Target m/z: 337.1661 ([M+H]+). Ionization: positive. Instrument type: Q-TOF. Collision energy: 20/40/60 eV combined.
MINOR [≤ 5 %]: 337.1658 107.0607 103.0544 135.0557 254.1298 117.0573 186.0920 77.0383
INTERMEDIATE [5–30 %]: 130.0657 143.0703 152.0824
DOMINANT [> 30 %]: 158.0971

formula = C19H20N4O2
name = N-[4-(carbamoylamino)phenyl]-2-(1-ethyl-1H-indol-3-yl)acetamide
smiles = CCn1cc(CC(=O)Nc2ccc(NC(N)=O)cc2)c2ccccc21
